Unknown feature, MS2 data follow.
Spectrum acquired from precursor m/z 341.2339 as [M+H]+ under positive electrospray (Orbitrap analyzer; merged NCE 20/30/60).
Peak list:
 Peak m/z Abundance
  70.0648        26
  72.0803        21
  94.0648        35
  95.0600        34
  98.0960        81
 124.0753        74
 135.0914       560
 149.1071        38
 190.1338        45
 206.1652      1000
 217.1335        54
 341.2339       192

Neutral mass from [M+H]+: 341.2339 - 1.0073 = 340.2266 Da.
12 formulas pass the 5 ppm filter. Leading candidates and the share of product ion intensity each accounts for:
C20H28N4O +0.9 ppm, 100%
C10H26F2N10O +2.1 ppm, 62%
C17H29FN4O2 -2.4 ppm, 97%
C10H29FN10S -4.5 ppm, 60%
Fragment-based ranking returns C20H28N4O; error = +0.9 ppm, RDBE = 9.
Here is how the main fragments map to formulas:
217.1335 C13H17N2O+, loss of C7H12N2
206.1652 C12H20N3+, loss of C8H9NO
135.0914 C8H11N2+, loss of C12H18N2O
124.0753 C7H10NO+, loss of C13H19N3
98.0960 C6H12N+, loss of C14H17N3O
Best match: CCC(C(=O)Nc1ccc(C)cc1)N1CCC(c2ccn(C)n2)CC1 [C20H28N4O]
